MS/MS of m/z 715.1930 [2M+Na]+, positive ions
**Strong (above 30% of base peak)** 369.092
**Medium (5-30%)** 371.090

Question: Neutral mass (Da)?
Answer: 346.1021
Question: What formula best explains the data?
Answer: C14H22N2O4S2
Question: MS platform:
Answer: Bruker timsTOF Pro 2
Question: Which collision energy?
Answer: 40 eV
Question: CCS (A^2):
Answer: 252.3
